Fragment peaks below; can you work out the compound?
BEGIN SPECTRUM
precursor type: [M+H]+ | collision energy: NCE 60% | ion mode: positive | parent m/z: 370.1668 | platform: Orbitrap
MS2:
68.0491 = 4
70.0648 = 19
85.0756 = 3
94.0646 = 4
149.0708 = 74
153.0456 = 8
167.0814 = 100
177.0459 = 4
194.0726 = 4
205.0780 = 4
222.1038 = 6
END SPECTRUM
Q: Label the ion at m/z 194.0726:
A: C9H9FN3O+
Q: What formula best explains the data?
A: C19H20FN5O2
Q: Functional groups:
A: amide; aniline nitrogen; benzene ring; pyrrolidine; pyrazole; aryl fluoride
Q: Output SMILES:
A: O=C(c1n[nH]c2c1CCCC2)N1CCC(Nc2nc3c(F)cccc3o2)C1
